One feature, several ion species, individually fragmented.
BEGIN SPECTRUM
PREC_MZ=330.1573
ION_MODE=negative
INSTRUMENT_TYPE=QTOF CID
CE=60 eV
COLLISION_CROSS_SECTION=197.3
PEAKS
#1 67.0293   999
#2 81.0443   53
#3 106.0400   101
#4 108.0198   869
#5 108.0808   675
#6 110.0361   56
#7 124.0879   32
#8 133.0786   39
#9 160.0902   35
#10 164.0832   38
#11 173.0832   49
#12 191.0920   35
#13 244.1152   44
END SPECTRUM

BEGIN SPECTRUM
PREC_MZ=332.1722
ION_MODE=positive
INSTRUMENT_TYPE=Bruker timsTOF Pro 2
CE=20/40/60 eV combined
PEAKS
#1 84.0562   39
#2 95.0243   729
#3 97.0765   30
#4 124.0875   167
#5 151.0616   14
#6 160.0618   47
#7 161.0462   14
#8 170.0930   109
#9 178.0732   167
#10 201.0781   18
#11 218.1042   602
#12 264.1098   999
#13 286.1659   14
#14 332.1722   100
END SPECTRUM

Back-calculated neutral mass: 331.1646 from 330.1573 as [M-H]-, 331.1649 from 332.1722 as [M+H]+.
{"formula": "C16H21N5O3", "fragments": "from the [M-H]- precursor, 110.0361 C4H4N3O-, 108.0198 C4H2N3O-, 106.0400 C5H4N3-, 81.0443 C4H5N2-, 67.0293 C3H3N2-", "smiles": "CC(C)(C(=O)O)n1cc(NC(=O)c2ccnn2C2CCCC2)cn1"}
